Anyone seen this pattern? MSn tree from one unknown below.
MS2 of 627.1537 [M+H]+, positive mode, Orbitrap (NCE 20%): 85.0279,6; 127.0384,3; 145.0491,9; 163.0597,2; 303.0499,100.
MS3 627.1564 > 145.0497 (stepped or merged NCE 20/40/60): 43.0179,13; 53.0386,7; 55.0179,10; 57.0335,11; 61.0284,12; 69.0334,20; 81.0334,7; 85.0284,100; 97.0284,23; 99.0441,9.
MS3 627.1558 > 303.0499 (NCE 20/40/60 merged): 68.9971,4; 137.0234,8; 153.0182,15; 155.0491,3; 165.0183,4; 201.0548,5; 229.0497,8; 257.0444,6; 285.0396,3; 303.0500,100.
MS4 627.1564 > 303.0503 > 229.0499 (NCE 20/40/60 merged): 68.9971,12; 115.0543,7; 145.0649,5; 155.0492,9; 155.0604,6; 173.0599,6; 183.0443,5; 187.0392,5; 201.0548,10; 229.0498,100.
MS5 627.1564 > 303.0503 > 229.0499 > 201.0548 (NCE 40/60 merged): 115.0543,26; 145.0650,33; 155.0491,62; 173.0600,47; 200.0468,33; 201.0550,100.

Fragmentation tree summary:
C27H31O17+ -(C21H22O13)-> C6H9O4+
C27H31O17+ -(C12H20O10)-> C15H11O7+
1. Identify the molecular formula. C27H30O17
2. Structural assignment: O=c1c(OC2OC(CO)C(OC3OC(CO)C(O)C(O)C3O)C(O)C2O)c(-c2ccc(O)c(O)c2)oc2cc(O)cc(O)c12
3. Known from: Prunus persica, Prunus dulcis, Prunus avium
